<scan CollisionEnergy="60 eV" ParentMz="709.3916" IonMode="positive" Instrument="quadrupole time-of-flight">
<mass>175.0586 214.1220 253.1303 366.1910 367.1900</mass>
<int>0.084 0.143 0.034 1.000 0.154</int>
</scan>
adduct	[2M+Na]+
formula	C18H25N5O2
smiles	CCn1ncnc1CNC(=O)N1CCC(c2ccccc2)C(CO)C1
